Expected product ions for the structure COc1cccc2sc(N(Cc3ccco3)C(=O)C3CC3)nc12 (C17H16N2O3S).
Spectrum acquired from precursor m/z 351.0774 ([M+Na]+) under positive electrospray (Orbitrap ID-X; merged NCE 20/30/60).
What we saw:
[81.033, 12] (C5H5O+),
[202.017, 6] (C8H7N2NaOS+),
[255.020, 2] (C11H8N2NaO2S+),
[270.043, 23] (C12H11N2NaO2S+),
[271.051, 9] (C12H12N2NaO2S+),
[351.077, 100] (C17H16N2NaO3S+)
